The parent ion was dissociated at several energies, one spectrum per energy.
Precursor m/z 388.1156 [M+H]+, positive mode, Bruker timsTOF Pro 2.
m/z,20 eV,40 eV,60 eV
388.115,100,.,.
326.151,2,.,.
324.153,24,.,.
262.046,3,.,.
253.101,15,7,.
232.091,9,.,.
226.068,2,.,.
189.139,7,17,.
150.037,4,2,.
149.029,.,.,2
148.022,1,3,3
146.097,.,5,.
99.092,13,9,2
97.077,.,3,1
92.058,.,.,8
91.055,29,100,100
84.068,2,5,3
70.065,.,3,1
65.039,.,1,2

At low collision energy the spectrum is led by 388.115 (C19H22N3O2S2+); at high energy, 91.055 (C7H7+) takes over.
Q: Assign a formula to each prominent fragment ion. 253.101 C12H17N2O2S+, 99.092 C5H11N2+, 91.055 C7H7+. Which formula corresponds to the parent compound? C19H21N3O2S2. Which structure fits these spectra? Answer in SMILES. O=S(=O)(Cc1ccccc1)N1CCN(Cc2nc3ccccc3s2)CC1.
